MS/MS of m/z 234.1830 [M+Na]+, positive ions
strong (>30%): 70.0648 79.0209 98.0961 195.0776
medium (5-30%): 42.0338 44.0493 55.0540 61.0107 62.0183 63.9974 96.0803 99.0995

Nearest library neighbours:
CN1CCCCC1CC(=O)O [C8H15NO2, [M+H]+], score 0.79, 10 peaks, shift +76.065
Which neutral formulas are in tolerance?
C13H25NO (+0.8 ppm)
Elemental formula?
C13H25NO
Annotate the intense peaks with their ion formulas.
98.0961 C6H12N+; 96.0803 C6H10N+; 70.0648 C4H8N+; 55.0540 C4H7+; 44.0493 C2H6N+
Which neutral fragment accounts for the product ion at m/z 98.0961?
C7H13NaO
Any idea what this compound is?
Ethyl menthane carboxamide
Any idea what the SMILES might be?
CCNC(=O)C1CC(C)CCC1C(C)C
Instrument:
Orbitrap ID-X
CE:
30% (normalized)
